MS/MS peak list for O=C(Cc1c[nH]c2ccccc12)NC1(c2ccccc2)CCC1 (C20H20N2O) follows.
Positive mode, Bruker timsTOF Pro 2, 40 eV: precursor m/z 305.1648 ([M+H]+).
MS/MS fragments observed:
• (158.061; 4) <C10H8NO+>
• (131.086; 29) <C10H11+>
• (130.066; 100) <C9H8N+>
• (129.070; 4) <C10H9+>
• (116.062; 4) <C9H8+>
• (103.055; 18) <C8H7+>
• (91.054; 17) <C7H7+>
